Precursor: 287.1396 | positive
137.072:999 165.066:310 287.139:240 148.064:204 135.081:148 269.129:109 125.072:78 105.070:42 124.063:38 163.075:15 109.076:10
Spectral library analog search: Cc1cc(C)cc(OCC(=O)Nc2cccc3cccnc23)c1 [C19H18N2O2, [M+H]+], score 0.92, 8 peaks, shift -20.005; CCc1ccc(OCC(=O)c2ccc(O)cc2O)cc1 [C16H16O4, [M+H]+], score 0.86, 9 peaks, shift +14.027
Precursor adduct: [M+H]+
Formulas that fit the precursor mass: C16H18N2O3 (+2.0 ppm), C13H22ClF3O (+4.2 ppm), C7H23N6O2PS (-6.1 ppm); 31 CHNOPSFCl formulas within 10 ppm
Which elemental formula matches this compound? C16H18N2O3
Proposed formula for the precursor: C16H19N2O3+
Proposed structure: Cc1cccc(C)c1OCC(=O)Nc1cccn(C)c1=O
Putative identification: 2-(2,6-dimethylphenoxy)-N-(1-methyl-2-oxo-1,2-dihydropyridin-3-yl)acetamide
MS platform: Bruker timsTOF Pro 2
Which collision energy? 20 eV
Collision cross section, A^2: 168.5
